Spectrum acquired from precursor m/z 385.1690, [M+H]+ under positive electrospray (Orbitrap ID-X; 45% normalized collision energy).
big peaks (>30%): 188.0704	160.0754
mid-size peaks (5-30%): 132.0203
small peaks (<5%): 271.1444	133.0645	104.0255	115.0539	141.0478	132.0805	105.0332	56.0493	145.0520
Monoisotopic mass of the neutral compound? 384.1620. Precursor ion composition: C20H25N4O2S+. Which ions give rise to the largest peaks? 271.1444 C16H19N2O2+; 188.0704 C11H10NO2+; 160.0754 C10H10NO+; 104.0255 C7H4O+. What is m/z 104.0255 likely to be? C7H4O+. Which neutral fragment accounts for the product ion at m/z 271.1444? C4H6N2S. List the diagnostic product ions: 105.0332 = benzoyl. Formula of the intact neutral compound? C20H24N4O2S. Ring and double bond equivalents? 11. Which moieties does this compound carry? amide, benzene ring, piperazine, thiazole. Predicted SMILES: Cc1csc(N2CCN(C(=O)c3ccc(C(=O)NC4CC4)cc3)CC2C)n1.
